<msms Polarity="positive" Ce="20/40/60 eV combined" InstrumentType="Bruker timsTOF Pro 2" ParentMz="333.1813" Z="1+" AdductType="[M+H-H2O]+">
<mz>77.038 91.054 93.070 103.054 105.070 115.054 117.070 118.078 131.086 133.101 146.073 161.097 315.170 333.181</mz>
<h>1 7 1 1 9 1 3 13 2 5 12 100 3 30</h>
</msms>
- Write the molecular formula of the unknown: C18H26N2O5
- Structure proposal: CC(NC(=O)c1ccc(C(C)(C)C)cc1)C(=O)NC(C(=O)O)C(C)O
